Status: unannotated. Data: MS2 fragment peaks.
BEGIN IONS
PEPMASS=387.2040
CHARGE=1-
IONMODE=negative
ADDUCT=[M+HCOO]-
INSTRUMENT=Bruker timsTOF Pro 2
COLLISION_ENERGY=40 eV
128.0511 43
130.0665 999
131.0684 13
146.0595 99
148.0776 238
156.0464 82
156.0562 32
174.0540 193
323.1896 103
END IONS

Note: [M+HCOO]- assumed; M = 387.2040 - 44.9982 = 342.2058 Da.
The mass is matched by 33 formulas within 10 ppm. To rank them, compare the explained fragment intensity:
C19H26N4O2 +0.6 ppm, 100%
C12H23FN10O +5.2 ppm, 98%
C17H25F3N4 +7.8 ppm, 98%
C14H24F2N8 -9.9 ppm, 98%
C16H27FN4O3 -2.7 ppm, 96%
Given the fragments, C19H26N4O2 is the most plausible formula (+0.6 ppm; RDBE 9).
Breaking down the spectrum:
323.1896 C19H23N4O-, loss of CH4O3
156.0464 C10H6NO-, loss of C10H21N3O3
148.0776 C9H10NO-, loss of C11H17N3O3
146.0595 C9H8NO-, loss of C11H19N3O3
130.0665 C9H8N-, loss of C11H19N3O4
Result: 3-[5-ethyl-1-(2-methylpropyl)-1H-pyrazol-4-yl]-1-(2-hydroxy-2,3-dihydro-1H-inden-1-yl)urea | C19H26N4O2 | CCc1c(NC(=O)NC2c3ccccc3CC2O)cnn1CC(C)C
WARNING: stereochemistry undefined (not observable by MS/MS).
